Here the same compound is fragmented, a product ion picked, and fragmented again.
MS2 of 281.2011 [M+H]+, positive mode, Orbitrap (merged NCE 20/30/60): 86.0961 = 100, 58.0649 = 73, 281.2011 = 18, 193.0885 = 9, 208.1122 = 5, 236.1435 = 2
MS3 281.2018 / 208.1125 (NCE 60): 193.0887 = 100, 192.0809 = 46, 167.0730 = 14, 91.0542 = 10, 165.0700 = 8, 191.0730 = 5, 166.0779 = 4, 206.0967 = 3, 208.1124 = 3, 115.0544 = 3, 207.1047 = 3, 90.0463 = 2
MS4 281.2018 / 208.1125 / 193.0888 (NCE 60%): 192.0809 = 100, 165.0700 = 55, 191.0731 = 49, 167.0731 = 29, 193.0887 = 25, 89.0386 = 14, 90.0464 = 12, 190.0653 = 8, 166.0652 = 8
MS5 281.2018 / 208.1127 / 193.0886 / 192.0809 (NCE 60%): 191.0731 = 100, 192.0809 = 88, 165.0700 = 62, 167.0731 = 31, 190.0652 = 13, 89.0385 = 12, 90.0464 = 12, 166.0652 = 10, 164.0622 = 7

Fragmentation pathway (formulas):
C19H25N2+, minus C4H11N gives C15H14N+, minus CH3 gives C14H11N+, minus H gives C14H10N+
1. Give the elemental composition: C19H24N2
2. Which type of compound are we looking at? Benzazepines / Dibenzazepines
3. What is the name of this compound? imipramine
4. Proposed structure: N1(CCCN(C)C)c2ccccc2CCc2ccccc21
